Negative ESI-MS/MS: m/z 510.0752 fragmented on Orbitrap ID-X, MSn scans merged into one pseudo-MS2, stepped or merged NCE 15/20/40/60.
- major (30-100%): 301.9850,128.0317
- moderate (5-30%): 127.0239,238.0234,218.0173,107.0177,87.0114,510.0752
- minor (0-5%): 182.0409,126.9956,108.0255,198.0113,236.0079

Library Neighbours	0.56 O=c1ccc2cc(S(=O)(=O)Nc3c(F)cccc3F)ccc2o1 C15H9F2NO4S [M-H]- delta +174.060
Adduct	[M-H]-
Candidate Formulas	C15H17F3N7O8P (-0.7 ppm), C24H21ClF3NO4S (-1.4 ppm), C11H26Cl2F3N7O4S2 (+1.5 ppm), C30H19ClFNO2S (+3.1 ppm); 260 CHNOPSFCl formulas within 5 ppm
Formula	C24H21ClF3NO4S
Fragments	128.0317 C6H4F2N-
Smiles	CC(c1ccc(F)cc1CCCC(=O)O)N(c1cc(F)ccc1F)S(=O)(=O)c1ccc(Cl)cc1
